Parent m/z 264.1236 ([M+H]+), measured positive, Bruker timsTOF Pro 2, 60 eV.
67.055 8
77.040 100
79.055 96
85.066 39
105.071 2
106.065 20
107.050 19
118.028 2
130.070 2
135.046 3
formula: C14H17NO4
fragments: 107.050 C7H7O+, 106.065 C7H8N+, 85.066 C5H9O+, 79.055 C6H7+, 77.040 C6H5+, 67.055 C5H7+
groups: carboxylic acid; amide; benzene ring
smiles: CC1CCC(C(=O)NC(C(=O)O)c2ccccc2)O1
